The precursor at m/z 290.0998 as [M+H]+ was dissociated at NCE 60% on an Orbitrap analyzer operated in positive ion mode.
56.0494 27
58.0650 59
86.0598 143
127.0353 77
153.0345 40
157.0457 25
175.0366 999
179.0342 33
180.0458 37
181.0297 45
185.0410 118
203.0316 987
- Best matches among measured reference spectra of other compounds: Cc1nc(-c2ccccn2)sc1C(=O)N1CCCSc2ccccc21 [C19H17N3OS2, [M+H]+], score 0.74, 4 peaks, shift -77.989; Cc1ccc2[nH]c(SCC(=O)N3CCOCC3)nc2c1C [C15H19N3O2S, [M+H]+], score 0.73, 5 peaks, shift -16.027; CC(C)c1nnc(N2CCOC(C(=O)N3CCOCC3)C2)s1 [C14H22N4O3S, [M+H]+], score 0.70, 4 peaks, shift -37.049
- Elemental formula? C13H14F3NO3
- What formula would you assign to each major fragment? 203.0316 C9H6F3O2+; 175.0366 C8H6F3O+; 86.0598 C4H8NO+
- Identify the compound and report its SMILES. O=C(O)c1ccc(CN2CCOCC2)c(C(F)(F)F)c1
